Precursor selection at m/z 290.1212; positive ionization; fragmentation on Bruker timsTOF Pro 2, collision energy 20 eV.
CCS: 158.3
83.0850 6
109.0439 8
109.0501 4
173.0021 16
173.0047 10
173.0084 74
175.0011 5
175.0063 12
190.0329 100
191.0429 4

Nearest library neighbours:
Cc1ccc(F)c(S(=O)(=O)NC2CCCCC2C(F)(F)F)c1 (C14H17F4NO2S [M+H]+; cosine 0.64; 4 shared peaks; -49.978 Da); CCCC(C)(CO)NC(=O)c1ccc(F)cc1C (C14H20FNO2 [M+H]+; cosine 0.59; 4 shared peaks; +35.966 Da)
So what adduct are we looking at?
[M+H]+
Molecular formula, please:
C13H20FNO3S
Assign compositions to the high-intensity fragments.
190.0329 C7H9FNO2S+; 109.0439 C7H6F+; 83.0850 C6H11+
What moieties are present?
alcohol, sulfonamide, benzene ring, aryl fluoride
What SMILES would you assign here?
Cc1cccc(S(=O)(=O)NC(CO)C(C)(C)C)c1F
